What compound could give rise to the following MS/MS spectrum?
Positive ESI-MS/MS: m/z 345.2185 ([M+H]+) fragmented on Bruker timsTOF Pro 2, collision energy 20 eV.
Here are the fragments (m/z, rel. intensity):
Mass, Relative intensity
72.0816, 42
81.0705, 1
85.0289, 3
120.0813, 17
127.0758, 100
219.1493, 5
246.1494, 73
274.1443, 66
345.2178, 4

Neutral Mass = 344.2100
Precursor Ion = C20H29N2O3+
Fragments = 274.1443 C16H20NO3+; 246.1494 C15H20NO2+; 127.0758 C7H11O2+; 120.0813 C8H10N+; 72.0816 C4H10N+
Neutral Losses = C4H9N (pyrrolidine) to 274.1443
Formula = C20H28N2O3
Rdbe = 8
Groups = amide, benzene ring, pyrrolidine
Smiles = O=C(CCC1CCCO1)NC(Cc1ccccc1)C(=O)N1CCCC1
